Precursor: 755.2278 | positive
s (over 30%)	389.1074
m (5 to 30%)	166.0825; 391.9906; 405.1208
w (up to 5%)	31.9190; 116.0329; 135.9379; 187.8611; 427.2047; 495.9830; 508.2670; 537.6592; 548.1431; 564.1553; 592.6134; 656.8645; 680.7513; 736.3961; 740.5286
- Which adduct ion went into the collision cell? [2M+Na]+
- Candidate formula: C18H17F3N2O3
- How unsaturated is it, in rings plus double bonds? 10
- Candidate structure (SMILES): COCC1(NC(=O)c2cccc(C(F)(F)F)n2)COc2ccccc2C1
- MS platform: Bruker timsTOF Pro 2
- Which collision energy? 20 eV
- CCS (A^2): 242.2
